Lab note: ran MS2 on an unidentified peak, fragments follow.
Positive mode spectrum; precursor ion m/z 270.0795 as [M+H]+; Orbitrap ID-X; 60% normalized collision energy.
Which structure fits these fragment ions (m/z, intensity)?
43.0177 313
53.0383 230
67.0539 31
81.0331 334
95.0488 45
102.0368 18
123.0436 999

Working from [M+H]+: M = 270.0795 - 1.0073 = 269.0722 Da.
11 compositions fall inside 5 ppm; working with C12H15NO4S (+0.2 ppm; RDBE 6).
Main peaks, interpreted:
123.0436 C7H7O2+, loss of C5H9NO2S
95.0488 C6H7O+, loss of C6H9NO3S
81.0331 C5H5O+, loss of C7H11NO3S
67.0539 C5H7+, loss of C7H9NO4S
53.0383 C4H5+, loss of C8H11NO4S
43.0177 C2H3O+, loss of C10H13NO3S
Best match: Cc1cc(C(=O)NC2(C(=O)O)CCSC2)c(C)o1 [C12H15NO4S]
